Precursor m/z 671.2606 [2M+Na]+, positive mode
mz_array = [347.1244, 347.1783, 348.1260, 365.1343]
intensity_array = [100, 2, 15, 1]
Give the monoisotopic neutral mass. 324.1353
Which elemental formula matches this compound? C15H21ClN4O2
Instrument: Bruker timsTOF Pro 2
CE: 40 eV
Collision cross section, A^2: 272.6
